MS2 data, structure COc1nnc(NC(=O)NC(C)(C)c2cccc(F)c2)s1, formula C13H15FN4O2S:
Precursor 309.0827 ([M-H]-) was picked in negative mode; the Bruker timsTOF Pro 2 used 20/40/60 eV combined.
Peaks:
<peaks>
[66.0105,17]
[72.9875,10] (CHN2S-)
[97.9823,44] (C2N3S-)
[114.9845,10]
[130.0081,100] (C3H4N3OS-)
[220.0881,6]
[309.0836,20] (C13H14FN4O2S-)
</peaks>
Collision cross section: 184.4
